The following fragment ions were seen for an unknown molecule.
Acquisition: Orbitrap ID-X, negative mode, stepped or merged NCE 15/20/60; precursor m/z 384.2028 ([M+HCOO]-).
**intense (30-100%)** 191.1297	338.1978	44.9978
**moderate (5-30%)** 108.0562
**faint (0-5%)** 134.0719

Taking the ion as [M+HCOO]-, the neutral mass is 384.2028 - 44.9982 = 339.2046 Da.
5 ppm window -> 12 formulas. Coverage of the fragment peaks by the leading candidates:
C14H25F4N5 0.0 ppm, 56%
C19H33NS2 -2.5 ppm, 46%
C19H25N5O -3.9 ppm, 100%
Assigned: C19H25N5O; ppm error -3.9; rings + double bonds 10.
Explaining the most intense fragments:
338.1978 C19H24N5O-, loss of formic acid from the adduct (CH2O2)
191.1297 C10H15N4-, loss of C10H11NO3
108.0562 C5H6N3-, loss of C15H20N2O3
Suggested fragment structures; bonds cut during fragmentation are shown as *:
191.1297 *N1CCC(Nc2cc(C)ncn2)CC1
108.0562 *Nc1cc(C)ncn1
Structure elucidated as Cc1cc(NC2CCN(C(=O)Nc3ccc(C)c(C)c3)CC2)ncn1; its formula is C19H25N5O.
